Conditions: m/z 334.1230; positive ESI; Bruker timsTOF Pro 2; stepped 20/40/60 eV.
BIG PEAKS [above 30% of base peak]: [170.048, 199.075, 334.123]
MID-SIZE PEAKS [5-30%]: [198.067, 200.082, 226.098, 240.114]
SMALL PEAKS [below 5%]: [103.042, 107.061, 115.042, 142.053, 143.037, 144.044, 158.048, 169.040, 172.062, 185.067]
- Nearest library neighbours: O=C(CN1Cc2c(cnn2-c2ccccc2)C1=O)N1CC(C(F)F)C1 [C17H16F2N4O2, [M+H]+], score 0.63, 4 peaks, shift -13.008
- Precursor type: [M+H]+
- Based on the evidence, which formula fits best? C16H19N3O3S
- Which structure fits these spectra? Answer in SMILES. CCS(=O)(=O)CC(C)N(C)c1ncnc2c1oc1ccccc12
